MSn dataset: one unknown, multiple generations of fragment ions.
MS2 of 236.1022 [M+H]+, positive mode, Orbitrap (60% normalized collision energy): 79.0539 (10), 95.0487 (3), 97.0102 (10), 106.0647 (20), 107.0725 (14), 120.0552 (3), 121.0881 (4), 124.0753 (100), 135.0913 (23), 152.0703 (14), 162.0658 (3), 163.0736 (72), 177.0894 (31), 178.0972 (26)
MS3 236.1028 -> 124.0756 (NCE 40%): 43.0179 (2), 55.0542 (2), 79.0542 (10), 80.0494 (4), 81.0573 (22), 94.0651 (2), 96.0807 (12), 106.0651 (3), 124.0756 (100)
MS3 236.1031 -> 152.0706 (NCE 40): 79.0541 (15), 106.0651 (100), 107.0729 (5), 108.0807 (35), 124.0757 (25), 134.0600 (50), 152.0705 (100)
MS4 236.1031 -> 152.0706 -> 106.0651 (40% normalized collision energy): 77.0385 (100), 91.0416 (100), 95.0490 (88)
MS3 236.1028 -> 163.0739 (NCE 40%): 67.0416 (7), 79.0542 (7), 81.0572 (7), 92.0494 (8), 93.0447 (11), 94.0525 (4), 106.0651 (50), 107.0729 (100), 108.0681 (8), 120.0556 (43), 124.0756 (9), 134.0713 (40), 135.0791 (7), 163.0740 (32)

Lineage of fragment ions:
C11H14N3O3+ -(C3H5O2)-> C8H9N3O+
- What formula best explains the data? C11H13N3O3
- Proposed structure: Cc1cc(C)c2c(OCC(=O)O)nn(C)c2n1
